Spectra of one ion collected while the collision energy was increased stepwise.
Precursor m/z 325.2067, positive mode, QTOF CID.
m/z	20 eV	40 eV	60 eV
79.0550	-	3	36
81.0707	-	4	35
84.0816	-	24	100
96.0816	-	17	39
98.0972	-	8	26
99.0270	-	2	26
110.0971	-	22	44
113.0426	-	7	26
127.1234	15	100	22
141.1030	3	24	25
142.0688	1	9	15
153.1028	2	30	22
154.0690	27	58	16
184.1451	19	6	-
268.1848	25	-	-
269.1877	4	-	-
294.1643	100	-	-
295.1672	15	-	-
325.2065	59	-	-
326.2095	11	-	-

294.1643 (C15H24N3OS+) rules the low-energy spectrum, and 84.0816 (C5H10N+) rules the high-energy one.
1. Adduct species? [M+H]+
2. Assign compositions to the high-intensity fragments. 294.1643 C15H24N3OS+; 268.1848 C14H26N3S+; 184.1451 C9H18N3O+; 154.0690 C8H12NS+; 153.1028 C8H13N2O+; 142.0688 C7H12NS+; 141.1030 C7H13N2O+; 127.1234 C7H15N2+
3. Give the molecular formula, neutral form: C16H28N4OS
4. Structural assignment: C1CCCC(CNC(=O)NC)N1Cc1nc(C(C)(C)C)cs1
